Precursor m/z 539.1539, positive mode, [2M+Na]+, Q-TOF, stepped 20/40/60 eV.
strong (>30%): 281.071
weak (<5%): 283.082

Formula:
C11H12F2N2O3
